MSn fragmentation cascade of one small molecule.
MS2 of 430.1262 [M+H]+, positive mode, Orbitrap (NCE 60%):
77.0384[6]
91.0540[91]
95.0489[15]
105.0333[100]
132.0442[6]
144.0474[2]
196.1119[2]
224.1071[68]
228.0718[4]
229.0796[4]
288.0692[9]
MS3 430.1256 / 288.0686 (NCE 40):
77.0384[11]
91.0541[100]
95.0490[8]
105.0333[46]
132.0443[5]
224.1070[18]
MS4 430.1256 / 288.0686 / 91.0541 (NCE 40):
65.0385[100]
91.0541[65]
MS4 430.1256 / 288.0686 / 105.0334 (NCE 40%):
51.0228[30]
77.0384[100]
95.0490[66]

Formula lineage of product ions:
C21H24N3O3S2+, minus C6H10N2S gives C15H14NO3S+, minus C8H7NO3S gives C7H7+
C21H24N3O3S2+, minus C6H10N2S gives C15H14NO3S+, minus C8H9NO2S gives C7H5O+
Molecular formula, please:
C21H23N3O3S2
Give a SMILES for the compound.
CC(C)c1csc(NC(=O)c2ccc(S(=O)(=O)N(C)Cc3ccccc3)cc2)n1
